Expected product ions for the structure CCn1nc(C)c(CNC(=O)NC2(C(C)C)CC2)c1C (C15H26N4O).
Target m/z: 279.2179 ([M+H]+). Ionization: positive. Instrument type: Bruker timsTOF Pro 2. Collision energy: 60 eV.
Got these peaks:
68.050   12 C4H6N+, 82.066   6 C5H8N+, 95.060   7 C5H7N2+, 97.076   15 C5H9N2+, 109.076   100 C6H9N2+, 125.108   10 C7H13N2+, 137.108   20 C8H13N2+, 180.114   5 C9H14N3O+
